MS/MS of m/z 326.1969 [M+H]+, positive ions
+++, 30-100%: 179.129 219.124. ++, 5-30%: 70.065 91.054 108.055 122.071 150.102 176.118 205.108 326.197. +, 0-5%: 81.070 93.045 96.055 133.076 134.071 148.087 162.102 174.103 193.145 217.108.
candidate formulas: C10H27N7O3S (0.0 ppm), C14H28FNO6 (-1.4 ppm), C18H23N5O (-2.0 ppm); 10 CHNOPSFCl formulas within 5 ppm
formula: C18H23N5O
fragments: 219.124 C11H15N4O+; 179.129 C9H15N4+; 176.118 C10H14N3+; 108.055 C5H6N3+; 91.054 C7H7+
diagnostic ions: 91.054 = benzyl/tropylium
smiles: O=C(NCc1ccccc1)NCC1CCN(c2ncccn2)CC1
instrument: Orbitrap ID-X
collision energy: NCE 20/30/60 merged
